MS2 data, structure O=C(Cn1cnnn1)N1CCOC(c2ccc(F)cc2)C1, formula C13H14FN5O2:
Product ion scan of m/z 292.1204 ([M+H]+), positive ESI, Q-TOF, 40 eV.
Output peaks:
> 30 %: 103.055	109.046 [C7H6F+]	123.061 [C8H8F+]	135.062 [C9H8F+]	148.057 [C9H7FN+]	164.088 [C10H11FN+]	194.098 [C11H13FNO+]. 5–30 %: 115.055	121.045 [C8H6F+]	127.055 [C10H7+]	133.046 [C9H6F+]	135.049 [C8H6FN+]	136.057 [C8H7FN+]	137.066 [C8H8FN+]	146.054 [C10H7F+]	147.061 [C10H8F+]	149.064 [C9H8FN+]	150.072 [C9H9FN+]	162.072 [C10H9FN+]	182.098 [C10H13FNO+].
